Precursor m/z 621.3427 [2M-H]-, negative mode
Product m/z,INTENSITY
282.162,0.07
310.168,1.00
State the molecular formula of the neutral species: C17H21N5O. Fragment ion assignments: 310.168 C17H20N5O-. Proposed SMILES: O=C(N1CCC(c2nn[nH]n2)C1)C1(c2ccccc2)CCCC1. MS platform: Bruker timsTOF Pro 2. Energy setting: 60 eV. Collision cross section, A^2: 241.3.
